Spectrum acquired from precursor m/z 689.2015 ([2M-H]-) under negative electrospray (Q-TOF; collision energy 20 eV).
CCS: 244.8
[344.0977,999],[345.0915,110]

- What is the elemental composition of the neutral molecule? C15H20FNO5S
- Identify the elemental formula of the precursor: C30H39F2N2O10S2-
- Major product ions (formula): 344.0977 C15H19FNO5S-
- rdbe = 6
